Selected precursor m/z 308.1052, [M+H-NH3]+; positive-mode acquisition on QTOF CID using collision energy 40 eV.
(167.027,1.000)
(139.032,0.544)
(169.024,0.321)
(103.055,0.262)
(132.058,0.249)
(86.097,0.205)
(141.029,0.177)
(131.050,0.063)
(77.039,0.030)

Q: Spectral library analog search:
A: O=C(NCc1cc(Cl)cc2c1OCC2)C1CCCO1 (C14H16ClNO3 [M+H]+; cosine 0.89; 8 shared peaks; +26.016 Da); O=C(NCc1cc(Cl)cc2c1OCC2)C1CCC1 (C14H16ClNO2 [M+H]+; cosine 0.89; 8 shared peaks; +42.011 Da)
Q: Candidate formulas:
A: C16H21ClN2O3 (+1.2 ppm), C13H22ClFN2O4 (-2.3 ppm), C14H26ClO4P (-3.9 ppm), C9H20N6O5S (+8.9 ppm); 48 CHNOPSFCl formulas within 10 ppm
Q: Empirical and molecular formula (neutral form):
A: C16H21ClN2O3
Q: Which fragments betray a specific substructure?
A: 77.039 = phenyl
Q: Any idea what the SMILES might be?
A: CCCCN(CC(N)=O)C(=O)C1CCOc2ccc(Cl)cc21
Q: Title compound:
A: 2-[N-butyl-1-(6-chloro-3,4-dihydro-2H-1-benzopyran-4-yl)formamido]acetamide
